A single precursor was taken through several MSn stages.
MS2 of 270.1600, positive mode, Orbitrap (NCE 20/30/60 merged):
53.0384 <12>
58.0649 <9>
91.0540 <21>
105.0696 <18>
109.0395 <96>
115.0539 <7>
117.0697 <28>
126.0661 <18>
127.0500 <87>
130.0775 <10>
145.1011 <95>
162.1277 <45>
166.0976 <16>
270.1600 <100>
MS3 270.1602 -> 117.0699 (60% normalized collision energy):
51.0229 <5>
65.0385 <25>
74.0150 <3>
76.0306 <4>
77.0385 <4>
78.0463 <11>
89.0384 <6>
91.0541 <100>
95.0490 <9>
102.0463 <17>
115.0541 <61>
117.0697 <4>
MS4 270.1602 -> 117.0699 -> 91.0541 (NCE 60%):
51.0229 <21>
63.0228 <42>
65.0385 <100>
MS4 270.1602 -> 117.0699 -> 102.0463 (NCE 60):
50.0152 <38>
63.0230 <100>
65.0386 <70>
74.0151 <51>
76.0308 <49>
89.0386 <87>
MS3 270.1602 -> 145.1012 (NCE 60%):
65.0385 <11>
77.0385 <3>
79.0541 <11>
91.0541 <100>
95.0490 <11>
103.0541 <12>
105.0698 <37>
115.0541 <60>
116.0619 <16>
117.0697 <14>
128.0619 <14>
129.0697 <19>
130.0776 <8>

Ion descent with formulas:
C16H20N3O+ -(C7H11N3O)-> C9H9+ -(C2H2)-> C7H7+
C16H20N3O+ -(C7H11N3O)-> C9H9+ -(CH3)-> C8H6+
C16H20N3O+ -(C5H7N3O)-> C11H13+
Q: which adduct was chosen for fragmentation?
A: [M+H]+
Q: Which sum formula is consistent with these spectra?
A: C16H19N3O
Q: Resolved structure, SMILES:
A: CCC1Cc2ccccc2CN1C(=O)c1cc(C)[nH]n1
